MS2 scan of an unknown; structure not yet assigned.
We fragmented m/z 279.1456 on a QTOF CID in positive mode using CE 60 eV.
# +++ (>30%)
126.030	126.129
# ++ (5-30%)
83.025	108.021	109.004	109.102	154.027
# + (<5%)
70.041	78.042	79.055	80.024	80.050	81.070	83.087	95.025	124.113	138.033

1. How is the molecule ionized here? [M+H]+
2. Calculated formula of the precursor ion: C13H19N4O3+
3. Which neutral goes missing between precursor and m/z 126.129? C5H3N3O3
4. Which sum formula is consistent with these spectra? C13H18N4O3
5. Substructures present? amide; aniline nitrogen; pyrrolidine; pyrimidine
6. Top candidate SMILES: Nc1c(C(=O)N2CC3CCCCC3C2)[nH]c(=O)[nH]c1=O
